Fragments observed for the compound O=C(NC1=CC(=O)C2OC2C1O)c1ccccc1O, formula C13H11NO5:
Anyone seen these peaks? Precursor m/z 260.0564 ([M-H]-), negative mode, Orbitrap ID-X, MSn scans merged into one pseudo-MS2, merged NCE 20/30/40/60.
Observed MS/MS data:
41.003:134 C2HO-
41.998:198 CNO-
65.039:133 C5H5-
78.035:66 C5H4N-
91.019:82 C6H3O-
93.034:1000 C6H5O-
94.030:213 C5H4NO-
95.014:211 C5H3O2-
118.030:157 C7H4NO-
122.025:503 C6H4NO2-
123.009:286 C6H3O3-
136.040:622 C7H6NO2-
137.024:355 C7H5O3-
140.035:392 C6H6NO3-
242.045:150 C13H8NO4-
260.056:154 C13H10NO5-
